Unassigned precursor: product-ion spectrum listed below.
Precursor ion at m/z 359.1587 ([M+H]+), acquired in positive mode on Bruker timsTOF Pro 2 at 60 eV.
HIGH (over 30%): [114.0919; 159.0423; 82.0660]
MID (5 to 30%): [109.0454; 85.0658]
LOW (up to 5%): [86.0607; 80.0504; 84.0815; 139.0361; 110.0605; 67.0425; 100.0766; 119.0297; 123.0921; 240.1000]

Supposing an [M+H]+ ion, M works out to 359.1587 - 1.0073 = 358.1514 Da.
The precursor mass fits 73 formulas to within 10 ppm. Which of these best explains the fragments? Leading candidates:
C12H19FN8O4 +0.3 ppm, 100%
C17H21F3N2O3 +2.8 ppm, 100%
C17H24F2N2O2S -3.4 ppm, 100%
Fragments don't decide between C17H21F3N2O3 and C12H19FN8O4 here. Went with C17H21F3N2O3 (+2.8 ppm, RDBE 7).
Fragment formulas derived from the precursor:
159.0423 C8H6F3+, loss of C9H16N2O3
114.0919 C6H12NO+, loss of C11H10F3NO2
110.0605 C6H8NO+, loss of C11H14F3NO2
86.0607 C4H8NO+, loss of C13H14F3NO2
85.0658 C5H9O+, loss of C12H13F3N2O2
84.0815 C5H10N+, loss of C12H12F3NO3
82.0660 C5H8N+, loss of C12H14F3NO3
Match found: C17H21F3N2O3 / CNC(=O)C1(COC)CCCN1C(=O)Cc1ccccc1C(F)(F)F
